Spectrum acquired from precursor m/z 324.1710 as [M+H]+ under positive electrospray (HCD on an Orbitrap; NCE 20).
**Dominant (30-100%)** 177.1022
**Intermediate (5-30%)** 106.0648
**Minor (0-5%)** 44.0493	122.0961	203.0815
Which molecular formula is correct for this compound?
C19H21N3O2
Give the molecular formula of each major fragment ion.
177.1022 C10H13N2O+, 106.0648 C7H8N+
Annotated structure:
Cc1cc(C)cc(NC(=O)NC2CCN(c3ccccc3)C2=O)c1
Identify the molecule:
1-(3,5-DIMETHYLPHENYL)-3-(2-OXO-1-PHENYLPYRROLIDIN-3-YL)UREA
